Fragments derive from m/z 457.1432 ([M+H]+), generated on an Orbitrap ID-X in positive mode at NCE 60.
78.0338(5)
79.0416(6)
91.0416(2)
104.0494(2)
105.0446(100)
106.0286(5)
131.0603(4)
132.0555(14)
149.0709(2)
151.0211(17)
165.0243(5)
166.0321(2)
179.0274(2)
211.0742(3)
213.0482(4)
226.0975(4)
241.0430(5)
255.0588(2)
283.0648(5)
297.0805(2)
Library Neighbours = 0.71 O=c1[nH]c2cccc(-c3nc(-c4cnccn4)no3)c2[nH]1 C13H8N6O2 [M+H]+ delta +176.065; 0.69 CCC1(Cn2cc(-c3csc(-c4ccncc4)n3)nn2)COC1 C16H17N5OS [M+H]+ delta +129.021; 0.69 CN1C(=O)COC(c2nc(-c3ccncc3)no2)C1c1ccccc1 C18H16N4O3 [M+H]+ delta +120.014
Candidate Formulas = C14H23F6N4O4P (-0.4 ppm), C22H26ClFO7 (+1.8 ppm), C24H20N6O2S (-2.0 ppm), C18H24F4N2O5S (+3.8 ppm), C24H25O7P (+4.7 ppm); 162 CHNOPSFCl formulas within 5 ppm
Formula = C24H20N6O2S
Class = Oxadiazoles
Groups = methoxy, thioether, benzene ring, pyridine
Name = JW74
Smiles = COc1ccc(-n2c(SCc3nc(-c4ccc(C)cc4)no3)nnc2-c2ccncc2)cc1
